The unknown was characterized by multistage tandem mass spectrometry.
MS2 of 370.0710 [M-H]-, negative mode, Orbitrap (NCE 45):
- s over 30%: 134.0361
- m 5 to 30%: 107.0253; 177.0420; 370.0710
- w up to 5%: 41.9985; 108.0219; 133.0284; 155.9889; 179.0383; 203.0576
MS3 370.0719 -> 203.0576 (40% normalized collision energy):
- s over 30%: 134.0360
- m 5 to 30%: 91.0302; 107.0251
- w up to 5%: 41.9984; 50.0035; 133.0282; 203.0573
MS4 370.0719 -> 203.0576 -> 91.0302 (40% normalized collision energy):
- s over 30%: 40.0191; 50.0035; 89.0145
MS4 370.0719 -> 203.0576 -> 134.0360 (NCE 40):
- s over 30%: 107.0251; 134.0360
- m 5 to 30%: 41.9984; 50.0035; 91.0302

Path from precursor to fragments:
C17H13ClN5O3- -(C8H6ClNO)-> C9H7N4O2- -(C4H4N2O2)-> C5H3N2-
C17H13ClN5O3- -(C8H6ClNO)-> C9H7N4O2- -(C3H3NO)-> C6H4N3O-
Q: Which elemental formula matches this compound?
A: C17H14ClN5O3
Q: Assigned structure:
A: O=C(NC1CCN(c2cccc(Cl)c2)C1=O)c1ccc2[nH]c(=O)[nH]c2n1
Q: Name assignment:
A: N-[1-(3-chlorophenyl)-2-oxopyrrolidin-3-yl]-2-oxo-1H,2H,3H-imidazo[4,5-b]pyridine-5-carboxamide
